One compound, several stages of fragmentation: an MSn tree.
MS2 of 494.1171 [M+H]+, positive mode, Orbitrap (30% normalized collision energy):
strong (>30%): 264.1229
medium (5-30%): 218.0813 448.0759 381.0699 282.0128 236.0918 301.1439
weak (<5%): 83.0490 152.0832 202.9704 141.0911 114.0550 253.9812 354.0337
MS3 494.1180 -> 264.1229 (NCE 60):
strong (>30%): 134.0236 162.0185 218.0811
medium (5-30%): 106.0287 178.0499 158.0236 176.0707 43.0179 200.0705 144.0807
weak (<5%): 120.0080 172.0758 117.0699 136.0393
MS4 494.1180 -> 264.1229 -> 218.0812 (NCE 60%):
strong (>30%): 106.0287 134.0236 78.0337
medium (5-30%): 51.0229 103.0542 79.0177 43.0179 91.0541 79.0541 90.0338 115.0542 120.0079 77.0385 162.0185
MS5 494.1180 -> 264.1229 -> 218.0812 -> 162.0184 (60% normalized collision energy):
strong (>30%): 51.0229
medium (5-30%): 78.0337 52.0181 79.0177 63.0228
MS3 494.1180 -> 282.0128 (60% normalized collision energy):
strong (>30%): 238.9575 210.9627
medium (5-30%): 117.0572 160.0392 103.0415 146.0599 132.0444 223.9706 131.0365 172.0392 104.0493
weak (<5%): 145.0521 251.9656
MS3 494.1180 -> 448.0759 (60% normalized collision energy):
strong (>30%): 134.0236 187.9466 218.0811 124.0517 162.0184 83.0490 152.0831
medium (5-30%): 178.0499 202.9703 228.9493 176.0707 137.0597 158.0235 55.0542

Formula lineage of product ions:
C23H29BrNO6+ -(C9H11BrO2)-> C14H18NO4+ -(C2H6O)-> C12H12NO3+ -(C4H8)-> C8H4NO3+
C23H29BrNO6+ -(C11H16O4)-> C12H13BrNO2+
C23H29BrNO6+ -(C2H6O)-> C21H23BrNO5+
{"formula": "C23H28BrNO6", "smiles": "CCOC(=O)C1=C(N)OC2=C(C(=O)CC(C)(C)C2)C1c1cc(Br)c(OC)c(OCC)c1"}
